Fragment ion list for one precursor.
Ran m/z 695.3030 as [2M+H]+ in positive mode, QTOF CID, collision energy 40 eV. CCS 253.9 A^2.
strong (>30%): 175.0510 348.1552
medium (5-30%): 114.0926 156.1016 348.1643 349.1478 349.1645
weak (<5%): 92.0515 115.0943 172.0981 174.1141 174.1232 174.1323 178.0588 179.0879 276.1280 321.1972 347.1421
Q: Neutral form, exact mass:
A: 347.1481
Q: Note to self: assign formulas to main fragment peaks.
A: 348.1552 C17H22N3O5+, 175.0510 C9H7N2O2+, 156.1016 C8H14NO2+, 114.0926 C6H12NO+, 92.0515 C6H6N+
Q: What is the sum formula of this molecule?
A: C17H21N3O5
Q: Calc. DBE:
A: 9
Q: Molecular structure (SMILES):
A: Cn1c(=O)[nH]c2ccc(C(=O)N(CCC(=O)O)CC3CCCO3)cc21
Q: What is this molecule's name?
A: 3-[1-(3-methyl-2-oxo-2,3-dihydro-1H-1,3-benzodiazol-5-yl)-N-[(oxolan-2-yl)methyl]formamido]propanoic acid
